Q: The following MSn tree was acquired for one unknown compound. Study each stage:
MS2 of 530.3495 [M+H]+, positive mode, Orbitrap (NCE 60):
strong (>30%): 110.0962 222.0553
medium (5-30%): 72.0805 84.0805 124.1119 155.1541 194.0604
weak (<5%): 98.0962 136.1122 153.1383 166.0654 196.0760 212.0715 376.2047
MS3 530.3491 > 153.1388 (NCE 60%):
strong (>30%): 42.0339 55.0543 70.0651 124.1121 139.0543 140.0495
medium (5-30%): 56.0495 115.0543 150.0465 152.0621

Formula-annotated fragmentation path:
C32H44N5O2+ -(C23H27N3O2)-> C9H17N2+
Formula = C32H43N5O2
Smiles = O=C(c1ccc(C(=O)N2CCC(N3CCCC3)CC2)c(Nc2ccccc2)c1)N1CCC(N2CCCC2)CC1
